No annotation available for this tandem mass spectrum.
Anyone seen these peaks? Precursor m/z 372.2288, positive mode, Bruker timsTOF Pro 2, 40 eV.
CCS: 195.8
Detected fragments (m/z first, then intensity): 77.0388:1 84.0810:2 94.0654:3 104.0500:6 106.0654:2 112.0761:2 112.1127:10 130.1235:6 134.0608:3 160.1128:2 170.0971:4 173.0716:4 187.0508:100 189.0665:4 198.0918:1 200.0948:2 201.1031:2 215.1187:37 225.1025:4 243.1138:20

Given [M+H]+, one obtains M = 372.2288 - 1.0073 = 371.2215 Da.
Elemental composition C21H29N3O3 (+1.7 ppm, RDBE 9), picked from 42 formulas within 10 ppm.
Assigned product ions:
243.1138 C14H15N2O2+, loss of C7H15NO
215.1187 C13H15N2O+, loss of C8H15NO2
187.0508 C10H7N2O2+, loss of C11H23NO
112.1127 C7H14N+, loss of C14H16N2O3
104.0500 C7H6N+, loss of C14H24N2O3
Portions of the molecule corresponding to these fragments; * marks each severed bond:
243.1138 *C(=O)c1nn(-c2ccccc2)cc1OCC(C)C
215.1187 *c1nn(-c2ccccc2)cc1OCC(C)C
187.0508 *Oc1cn(-c2ccccc2)nc1C(*)=O
112.1127 *CCC1CCCCN1*
Identified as CC(C)COc1cn(-c2ccccc2)nc1C(=O)N1CCCCC1CCO (molecular formula C21H29N3O3).
